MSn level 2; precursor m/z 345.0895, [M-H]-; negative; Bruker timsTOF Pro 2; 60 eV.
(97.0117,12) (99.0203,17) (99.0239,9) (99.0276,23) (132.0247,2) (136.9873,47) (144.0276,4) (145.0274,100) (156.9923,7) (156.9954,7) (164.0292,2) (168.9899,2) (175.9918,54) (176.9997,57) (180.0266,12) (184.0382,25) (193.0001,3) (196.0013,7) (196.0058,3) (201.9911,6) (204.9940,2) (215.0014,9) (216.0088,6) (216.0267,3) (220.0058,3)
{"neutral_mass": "346.0963", "formula": "C15H17F3N2O2S", "smiles": "NC(=O)CNC(=O)c1cc(C(F)(F)F)ccc1SC1CCCC1"}
